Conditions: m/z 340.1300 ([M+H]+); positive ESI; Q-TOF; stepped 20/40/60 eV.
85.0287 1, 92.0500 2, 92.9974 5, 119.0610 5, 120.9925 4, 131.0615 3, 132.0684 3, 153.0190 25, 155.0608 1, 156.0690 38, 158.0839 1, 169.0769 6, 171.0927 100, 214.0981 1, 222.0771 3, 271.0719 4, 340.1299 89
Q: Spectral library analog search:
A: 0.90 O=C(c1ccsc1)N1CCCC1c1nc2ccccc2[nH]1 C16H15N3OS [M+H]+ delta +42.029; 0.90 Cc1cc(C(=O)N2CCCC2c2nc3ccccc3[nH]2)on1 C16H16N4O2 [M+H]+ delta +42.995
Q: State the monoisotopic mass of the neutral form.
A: 339.1219
Q: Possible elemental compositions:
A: C11H22F4NO4P (+1.4 ppm), C18H17N3O4 (+2.4 ppm), C9H20F3N3O7 (-7.7 ppm), C12H22ClN3O6 (+8.9 ppm); 61 CHNOPSFCl formulas within 10 ppm
Q: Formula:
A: C18H17N3O4
Q: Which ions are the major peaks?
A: 171.0927 C11H11N2+; 169.0769 C11H9N2+; 156.0690 C10H8N2+; 153.0190 C7H5O4+; 120.9925 C6HO3+; 119.0610 C7H7N2+; 92.9974 C5HO2+
Q: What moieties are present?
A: ester; amide; methoxy; benzene ring; pyrrolidine; furan; imidazole
Q: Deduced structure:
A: COC(=O)c1coc(C(=O)N2CCCC2c2nc3ccccc3[nH]2)c1
